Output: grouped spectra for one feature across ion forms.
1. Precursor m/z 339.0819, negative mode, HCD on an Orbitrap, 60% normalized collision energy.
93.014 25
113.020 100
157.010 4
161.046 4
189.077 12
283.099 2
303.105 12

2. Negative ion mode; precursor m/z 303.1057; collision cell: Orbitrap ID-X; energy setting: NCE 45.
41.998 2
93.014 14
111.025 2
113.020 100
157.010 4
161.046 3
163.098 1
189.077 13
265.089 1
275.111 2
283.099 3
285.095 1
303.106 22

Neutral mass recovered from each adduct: 304.1125 from 339.0819 as [M+Cl]-; 304.1130 from 303.1057 as [M-H]-.
Predicted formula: C15H14F2N4O. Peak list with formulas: from the [M-H]- precursor, 283.099 C15H12FN4O-, 189.077 C9H9N4O-, 161.046 C7H5N4O-, 113.020 C6H3F2-, 93.014 C6H2F-. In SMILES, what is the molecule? O=C(Nc1cnc(N2CCCC2)nc1)c1cc(F)cc(F)c1. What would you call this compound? 3,5-DIFLUORO-N-[2-(PYRROLIDIN-1-YL)PYRIMIDIN-5-YL]BENZAMIDE.
